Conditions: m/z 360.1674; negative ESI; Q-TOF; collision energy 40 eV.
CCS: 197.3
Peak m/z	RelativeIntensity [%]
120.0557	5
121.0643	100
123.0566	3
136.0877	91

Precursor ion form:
[M+HCOO]-
Formula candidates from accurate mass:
C16H21N5O2 (-1.0 ppm), C11H21F4N5O (+3.1 ppm), C10H27Cl2N7 (-4.1 ppm), C11H27FN3O4P (-9.9 ppm); 22 CHNOPSFCl formulas within 10 ppm
Write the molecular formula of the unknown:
C16H21N5O2
Main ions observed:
136.0877 C7H10N3-, 121.0643 C8H9O-, 120.0557 C6H6N3-
What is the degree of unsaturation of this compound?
9
Best-matching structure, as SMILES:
CCOc1ncccc1CNC(=O)Nc1ccc(N(C)C)nc1
Which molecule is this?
1-[6-(dimethylamino)pyridin-3-yl]-3-[(2-ethoxypyridin-3-yl)methyl]urea
